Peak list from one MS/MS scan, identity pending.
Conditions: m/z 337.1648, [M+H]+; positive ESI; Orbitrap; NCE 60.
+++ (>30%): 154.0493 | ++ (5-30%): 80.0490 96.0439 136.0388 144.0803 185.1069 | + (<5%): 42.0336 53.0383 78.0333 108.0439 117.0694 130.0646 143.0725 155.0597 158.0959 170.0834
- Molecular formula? C19H20N4O2
- Predicted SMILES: c1ccn(C)c(=O)c1C(=O)NCCc1ccc(-c2cnn(C)c2)cc1
- What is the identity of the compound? 1-methyl-N-{2-[4-(1-methyl-1H-pyrazol-4-yl)phenyl]ethyl}-2-oxo-1,2-dihydropyridine-3-carboxamide
